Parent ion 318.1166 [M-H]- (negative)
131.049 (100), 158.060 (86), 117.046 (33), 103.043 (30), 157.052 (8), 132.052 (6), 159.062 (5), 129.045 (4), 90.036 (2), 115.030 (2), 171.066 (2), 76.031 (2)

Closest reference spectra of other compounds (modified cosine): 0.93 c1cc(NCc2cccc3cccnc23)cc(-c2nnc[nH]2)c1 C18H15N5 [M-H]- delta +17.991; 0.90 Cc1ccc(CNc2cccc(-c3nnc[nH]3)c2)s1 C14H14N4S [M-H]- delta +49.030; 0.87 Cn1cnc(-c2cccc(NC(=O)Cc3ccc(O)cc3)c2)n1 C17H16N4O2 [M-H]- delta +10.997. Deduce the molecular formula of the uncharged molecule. C18H14FN5. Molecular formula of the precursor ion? C18H13FN5-. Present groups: aniline nitrogen; benzene ring; pyridine; aryl fluoride. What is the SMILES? Fc1cc(CNc2cccc(-c3nnc[nH]3)c2)c2ncccc2c1. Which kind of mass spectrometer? Bruker timsTOF Pro 2. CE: 60 eV. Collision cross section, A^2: 178.6.
